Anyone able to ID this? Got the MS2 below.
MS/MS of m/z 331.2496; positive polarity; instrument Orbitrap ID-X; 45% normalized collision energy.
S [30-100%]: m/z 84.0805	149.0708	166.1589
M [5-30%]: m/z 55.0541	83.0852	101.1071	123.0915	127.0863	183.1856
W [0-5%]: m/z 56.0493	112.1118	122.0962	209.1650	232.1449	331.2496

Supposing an [M+H]+ ion, M works out to 331.2496 - 1.0073 = 330.2423 Da.
Note: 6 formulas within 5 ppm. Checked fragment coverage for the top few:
C19H30N4O +1.1 ppm, 100%
C16H31FN4O2 -2.4 ppm, 65%
C17H35N2O2P -3.9 ppm, 65%
The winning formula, C19H30N4O, shows a +1.1 ppm deviation and RDBE 7.
My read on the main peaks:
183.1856 C11H23N2+, loss of C8H8N2O
166.1589 C11H20N+, loss of C8H11N3O
149.0708 C8H9N2O+, loss of C11H22N2
127.0863 C6H11N2O+, loss of C13H20N2
101.1071 C5H13N2+, loss of C14H18N2O
84.0805 C5H10N+, loss of C14H21N3O
55.0541 C4H7+, loss of C15H24N4O
Confirmed: Cc1ccc(NC(=O)NCC2CCCN2C2CCCCC2)c(C)n1 (C19H30N4O).
Stereochemistry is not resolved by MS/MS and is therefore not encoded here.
